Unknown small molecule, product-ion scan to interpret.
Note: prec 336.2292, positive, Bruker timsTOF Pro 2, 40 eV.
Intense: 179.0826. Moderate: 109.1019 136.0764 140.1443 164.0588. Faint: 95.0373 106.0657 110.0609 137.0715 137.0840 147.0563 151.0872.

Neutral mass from [M+H]+: 336.2292 - 1.0073 = 335.2219 Da.
Mass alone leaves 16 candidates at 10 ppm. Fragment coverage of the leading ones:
C11H29N9OS +1.0 ppm, 87%
C18H29N3O3 +3.1 ppm, 100%
C13H30ClN7O +5.6 ppm, 83%
C23H29NO -8.9 ppm, 25%
Formula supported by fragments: C18H29N3O3, +3.1 ppm, RDBE 6.
Annotated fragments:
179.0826 C9H11N2O2+, loss of C9H19NO
164.0588 C8H8N2O2+, loss of C10H22NO
151.0872 C8H11N2O+, loss of C10H19NO2
140.1443 C9H18N+, loss of C9H12N2O3
136.0764 C8H10NO+, loss of C10H20N2O2
110.0609 C6H8NO+, loss of C12H22N2O2
109.1019 C8H13+, loss of C10H17N3O3
Pretty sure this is 1-[(1-hydroxycycloheptyl)methyl]-3-[1-(3-methoxypyridin-4-yl)ethyl]-1-methylurea, C18H29N3O3, SMILES COc1cnccc1C(C)NC(=O)N(C)CC1(O)CCCCCC1.
